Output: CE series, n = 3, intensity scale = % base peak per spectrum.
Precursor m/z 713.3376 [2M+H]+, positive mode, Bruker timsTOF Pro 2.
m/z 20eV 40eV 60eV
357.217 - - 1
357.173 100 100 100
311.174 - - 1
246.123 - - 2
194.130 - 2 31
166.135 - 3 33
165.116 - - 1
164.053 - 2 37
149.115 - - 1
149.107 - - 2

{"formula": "C19H21FN4O2", "smiles": "Cn1cc(CC2CCN(C(=O)C3CC(=O)Nc4cc(F)ccc43)C2)cn1"}
